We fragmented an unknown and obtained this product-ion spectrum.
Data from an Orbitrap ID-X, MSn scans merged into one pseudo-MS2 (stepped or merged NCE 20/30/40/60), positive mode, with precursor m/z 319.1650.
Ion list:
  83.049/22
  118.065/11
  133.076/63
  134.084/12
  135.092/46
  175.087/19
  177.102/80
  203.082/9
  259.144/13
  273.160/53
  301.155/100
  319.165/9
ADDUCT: [M+H]+
FRAGMENTS: 301.155 C17H21N2O3+; 177.102 C10H13N2O+; 133.076 C8H9N2+
NEUTRAL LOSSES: H2O (water) to 301.155
FORMULA: C17H22N2O4
CLASS: Indoles and derivatives
GROUPS: carboxylic acid, amide, benzene ring
SMILES: O=C(C)N1CCc2cc(NC(=O)CC(C)(C)CC(=O)O)ccc21
